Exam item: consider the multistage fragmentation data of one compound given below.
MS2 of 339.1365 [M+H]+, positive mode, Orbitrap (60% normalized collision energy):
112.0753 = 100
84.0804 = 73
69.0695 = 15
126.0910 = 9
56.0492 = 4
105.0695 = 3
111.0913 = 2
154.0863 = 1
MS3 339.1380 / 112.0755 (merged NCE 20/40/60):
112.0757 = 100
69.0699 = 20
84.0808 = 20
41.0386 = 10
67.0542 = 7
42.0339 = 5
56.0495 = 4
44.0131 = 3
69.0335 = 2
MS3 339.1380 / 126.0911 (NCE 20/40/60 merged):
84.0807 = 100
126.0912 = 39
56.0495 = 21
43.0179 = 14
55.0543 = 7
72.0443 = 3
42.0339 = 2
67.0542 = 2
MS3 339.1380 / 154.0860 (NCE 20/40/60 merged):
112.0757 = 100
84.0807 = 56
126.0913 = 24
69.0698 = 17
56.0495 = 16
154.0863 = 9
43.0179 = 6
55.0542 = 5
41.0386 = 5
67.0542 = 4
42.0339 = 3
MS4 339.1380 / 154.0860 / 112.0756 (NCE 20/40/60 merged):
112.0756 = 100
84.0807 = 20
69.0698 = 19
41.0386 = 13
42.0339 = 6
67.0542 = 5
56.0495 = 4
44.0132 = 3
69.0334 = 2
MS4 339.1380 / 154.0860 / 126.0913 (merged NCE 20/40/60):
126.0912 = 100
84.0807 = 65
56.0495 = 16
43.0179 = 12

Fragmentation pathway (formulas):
C16H23N2O4S+, minus C10H13NO3S gives C6H10NO+
C16H23N2O4S+, minus C9H11NO3S gives C7H12NO+
C16H23N2O4S+, minus C8H11NO2S gives C8H12NO2+, minus C2H2O gives C6H10NO+
C16H23N2O4S+, minus C8H11NO2S gives C8H12NO2+, minus CO gives C7H12NO+
Formula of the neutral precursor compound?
C16H22N2O4S
Resolved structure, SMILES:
CC(=O)N1CCCC(C(=O)NS(=O)(=O)c2ccc(C)c(C)c2)C1
